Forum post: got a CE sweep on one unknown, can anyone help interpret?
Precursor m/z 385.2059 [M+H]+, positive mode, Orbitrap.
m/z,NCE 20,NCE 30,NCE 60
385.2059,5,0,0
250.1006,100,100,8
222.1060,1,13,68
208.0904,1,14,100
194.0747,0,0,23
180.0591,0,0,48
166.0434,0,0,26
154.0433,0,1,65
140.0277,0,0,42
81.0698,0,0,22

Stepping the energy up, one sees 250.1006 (C12H16N3OS+) lose its lead to 208.0904 (C10H14N3S+).
Q: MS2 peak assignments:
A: 250.1006 C12H16N3OS+; 222.1060 C11H16N3S+; 208.0904 C10H14N3S+; 194.0747 C9H12N3S+; 180.0591 C8H10N3S+; 166.0434 C7H8N3S+; 154.0433 C6H8N3S+; 140.0277 C5H6N3S+
Q: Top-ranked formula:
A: C21H28N4OS
Q: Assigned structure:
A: CCc1cccc(C)c1NC(=O)CSc1nccnc1N1CCCC(C)C1
